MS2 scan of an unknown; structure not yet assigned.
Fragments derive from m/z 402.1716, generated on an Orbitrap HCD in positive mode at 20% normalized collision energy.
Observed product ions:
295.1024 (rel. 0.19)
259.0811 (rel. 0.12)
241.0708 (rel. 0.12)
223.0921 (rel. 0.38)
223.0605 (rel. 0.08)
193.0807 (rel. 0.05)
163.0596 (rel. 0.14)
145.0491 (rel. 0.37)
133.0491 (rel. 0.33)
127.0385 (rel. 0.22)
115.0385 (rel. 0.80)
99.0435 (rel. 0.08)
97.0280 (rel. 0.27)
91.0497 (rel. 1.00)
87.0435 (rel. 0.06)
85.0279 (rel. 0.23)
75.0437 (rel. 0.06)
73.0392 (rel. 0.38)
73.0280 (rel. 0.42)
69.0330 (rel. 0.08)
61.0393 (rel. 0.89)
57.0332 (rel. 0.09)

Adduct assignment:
[M+NH4]+
Formula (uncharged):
C13H24N2O11
Biosynthesis-based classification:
Alkaloids / Pseudoalkaloids
SMILES:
C[N+]([O-])=NCOC1OC(COC2OCC(O)C(O)C2O)C(O)C(O)C1O
What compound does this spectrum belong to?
Macrozamin
Known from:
Cycas revoluta, Cycas media
